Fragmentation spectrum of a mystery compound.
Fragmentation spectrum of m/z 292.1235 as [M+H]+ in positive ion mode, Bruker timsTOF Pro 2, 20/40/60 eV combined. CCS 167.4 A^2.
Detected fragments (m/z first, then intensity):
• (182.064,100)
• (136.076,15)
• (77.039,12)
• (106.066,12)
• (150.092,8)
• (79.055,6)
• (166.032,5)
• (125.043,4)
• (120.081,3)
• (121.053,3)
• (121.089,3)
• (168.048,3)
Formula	C13H17N5OS
Groups	methoxy; thioether; pyridine
Smiles	COc1c(C)cnc(CSc2nnnn2C2CC2)c1C
Name	2-{[(1-cyclopropyl-1H-1,2,3,4-tetrazol-5-yl)sulfanyl]methyl}-4-methoxy-3,5-dimethylpyridine
